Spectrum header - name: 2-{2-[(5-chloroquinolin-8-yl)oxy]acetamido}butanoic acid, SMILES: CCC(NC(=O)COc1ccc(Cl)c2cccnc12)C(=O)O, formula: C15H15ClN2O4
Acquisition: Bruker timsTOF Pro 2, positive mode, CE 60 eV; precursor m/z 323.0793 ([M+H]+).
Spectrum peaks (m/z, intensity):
126.0340 (22, C9H4N+), 127.0418 (21, C9H5N+), 129.0580 (3, C9H7N+), 151.0187 (14), 162.0108 (86, C9H5ClN+), 164.0270 (7, C9H7ClN+), 179.0136 (9), 192.0215 (100, C10H7ClNO+)
CCS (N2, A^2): 172.8
